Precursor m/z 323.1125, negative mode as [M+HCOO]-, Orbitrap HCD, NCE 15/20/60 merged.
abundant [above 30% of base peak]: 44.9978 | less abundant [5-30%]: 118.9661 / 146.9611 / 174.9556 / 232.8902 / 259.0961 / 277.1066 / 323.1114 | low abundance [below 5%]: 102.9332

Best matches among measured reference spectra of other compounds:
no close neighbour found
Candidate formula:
C15H18O5
Neutral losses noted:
CH2O2 (formic acid from the adduct) to 277.1066
Structural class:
Benzopyrans
Compound:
dictamdiol A
Please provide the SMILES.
CC1=C2C(O)C(=O)OC(c3ccoc3)C2(C)CCC1O
Which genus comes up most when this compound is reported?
Dictamnus
